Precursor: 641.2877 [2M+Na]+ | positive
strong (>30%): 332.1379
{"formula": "C15H20FN3O3", "instrument": "Bruker timsTOF Pro 2", "collision_energy": "stepped 20/40/60 eV", "ccs": "240.8"}
